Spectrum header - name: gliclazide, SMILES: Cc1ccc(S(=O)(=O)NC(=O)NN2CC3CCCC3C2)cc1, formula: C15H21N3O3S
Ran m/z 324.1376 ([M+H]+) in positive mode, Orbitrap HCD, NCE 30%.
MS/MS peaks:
91.0538 5 C7H7+
109.0643 19
110.0959 100 C7H12N+
111.1037 4 C7H13N+
119.0599 13 C7H7N2+
125.1068 11 C7H13N2+
127.1224 91 C7H15N2+
151.0862 4 C8H11N2O+
153.1017 38 C8H13N2O+
155.0156 28 C7H7O2S+
168.1127 8 C8H14N3O+
169.1204 3 C8H15N3O+
172.0423 4 C7H10NO2S+
324.1374 6 C15H22N3O3S+
